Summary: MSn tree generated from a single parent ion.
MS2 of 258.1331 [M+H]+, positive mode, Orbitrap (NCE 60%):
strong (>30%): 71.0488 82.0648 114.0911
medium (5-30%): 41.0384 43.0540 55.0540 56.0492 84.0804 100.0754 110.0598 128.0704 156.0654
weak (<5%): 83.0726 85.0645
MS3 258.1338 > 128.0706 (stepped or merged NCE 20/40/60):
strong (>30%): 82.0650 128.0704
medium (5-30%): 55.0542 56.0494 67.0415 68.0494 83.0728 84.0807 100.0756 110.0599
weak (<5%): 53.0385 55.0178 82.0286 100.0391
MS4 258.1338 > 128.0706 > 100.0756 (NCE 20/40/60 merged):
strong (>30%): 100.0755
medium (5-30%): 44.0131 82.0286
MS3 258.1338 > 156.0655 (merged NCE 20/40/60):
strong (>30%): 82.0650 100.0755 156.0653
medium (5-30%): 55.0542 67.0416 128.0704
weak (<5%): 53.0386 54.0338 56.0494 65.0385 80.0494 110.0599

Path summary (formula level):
C12H20NO5+ -(C6H10O3)-> C6H10NO2+ -(CO)-> C5H10NO+
C12H20NO5+ -(C5H10O2)-> C7H10NO3+
Q: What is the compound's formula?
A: C12H19NO5
Q: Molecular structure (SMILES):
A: COCC1(C(=O)O)CCCN1C(=O)C1CCCO1
